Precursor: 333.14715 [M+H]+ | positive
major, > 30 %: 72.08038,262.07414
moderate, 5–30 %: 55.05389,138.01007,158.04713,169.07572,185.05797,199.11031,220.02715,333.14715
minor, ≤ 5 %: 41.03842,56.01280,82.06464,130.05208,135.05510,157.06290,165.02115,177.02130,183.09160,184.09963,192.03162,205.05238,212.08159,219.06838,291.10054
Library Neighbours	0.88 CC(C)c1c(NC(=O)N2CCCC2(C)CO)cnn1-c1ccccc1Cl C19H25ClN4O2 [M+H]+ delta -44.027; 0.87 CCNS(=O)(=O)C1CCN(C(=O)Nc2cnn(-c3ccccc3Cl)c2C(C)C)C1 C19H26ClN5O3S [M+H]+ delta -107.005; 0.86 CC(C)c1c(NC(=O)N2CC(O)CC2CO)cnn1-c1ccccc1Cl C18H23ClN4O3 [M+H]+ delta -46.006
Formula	C17H21ClN4O
Fragments	262.07414 C13H13ClN3O+; 220.02715 C10H7ClN3O+; 199.11031 C12H13N3+; 183.09160 C12H11N2+; 177.02130 C9H6ClN2+; 169.07572 C11H9N2+; 72.08038 C4H10N+; 55.05389 C4H7+
Rdbe	9
Groups	urea; benzene ring; pyrazole; aryl chloride
Smiles	CC1CN(C(=O)Nc2cnn(-c3ccccc3Cl)c2C(C)C)C1
Instrument	Orbitrap ID-X
Collision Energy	NCE 20/30/60 merged
